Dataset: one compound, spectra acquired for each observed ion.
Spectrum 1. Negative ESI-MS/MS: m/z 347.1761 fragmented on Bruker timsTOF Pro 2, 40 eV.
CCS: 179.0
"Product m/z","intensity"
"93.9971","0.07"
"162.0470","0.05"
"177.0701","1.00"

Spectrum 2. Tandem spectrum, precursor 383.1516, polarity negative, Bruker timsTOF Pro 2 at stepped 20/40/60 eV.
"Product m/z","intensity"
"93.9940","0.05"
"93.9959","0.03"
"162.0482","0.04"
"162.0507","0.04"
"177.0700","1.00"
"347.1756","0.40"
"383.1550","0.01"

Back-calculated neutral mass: 348.1834 from 347.1761 as [M-H]-, 348.1822 from 383.1516 as [M+Cl]-.
formula	C14H28N4O4S
fragments	from the [M-H]- precursor, 177.0701 C6H13N2O2S-, 162.0470 C5H10N2O2S-, 93.9971 CH4NO2S-
smiles	O=C(NC(C)CN1CCOCC1)N1CCCC(NS(C)(=O)=O)C1
